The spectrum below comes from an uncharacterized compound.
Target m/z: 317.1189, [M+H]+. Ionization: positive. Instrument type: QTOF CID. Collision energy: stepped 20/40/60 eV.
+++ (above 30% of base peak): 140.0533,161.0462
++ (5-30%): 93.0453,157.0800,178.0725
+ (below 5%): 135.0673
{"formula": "C14H16N6OS", "smiles": "Cc1csc(C(C)(C)NC(=O)Nc2nnc3ccccn23)n1"}
